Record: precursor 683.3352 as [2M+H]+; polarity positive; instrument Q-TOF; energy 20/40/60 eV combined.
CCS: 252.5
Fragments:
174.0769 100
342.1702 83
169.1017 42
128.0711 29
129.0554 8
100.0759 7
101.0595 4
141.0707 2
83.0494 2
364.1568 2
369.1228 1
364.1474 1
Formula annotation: C20H23NO4
Which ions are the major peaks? 342.1702 C20H24NO4+; 174.0769 C7H12NO4+; 169.1017 C13H13+; 129.0554 C6H9O3+; 128.0711 C6H10NO2+; 101.0595 C5H9O2+; 100.0759 C5H10NO+
Putative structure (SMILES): c1(C(C)(C)NC(=O)C2CC(C)C(C(=O)O)O2)ccc2ccccc2c1
